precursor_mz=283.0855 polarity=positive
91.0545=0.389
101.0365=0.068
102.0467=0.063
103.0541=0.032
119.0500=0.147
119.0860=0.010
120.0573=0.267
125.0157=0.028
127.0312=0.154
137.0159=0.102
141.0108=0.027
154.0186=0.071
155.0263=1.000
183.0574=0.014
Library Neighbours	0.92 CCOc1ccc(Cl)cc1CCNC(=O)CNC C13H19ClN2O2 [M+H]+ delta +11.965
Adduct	[M+H]+
Candidate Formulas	C14H10F4N2 (+0.8 ppm), C13H15ClN2O3 (+3.9 ppm), C13H15ClF4 (-5.7 ppm), C9H19N2O4PS (-7.4 ppm); 35 CHNOPSFCl formulas within 10 ppm
Formula	C13H15ClN2O3
Diagnostic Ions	125.0157 = chlorobenzyl, 91.0545 = benzyl/tropylium
Smiles	CCOc1ccc(Cl)cc1CCN1C(=O)CNC1=O
Instrument	Bruker timsTOF Pro 2
Collision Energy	40 eV
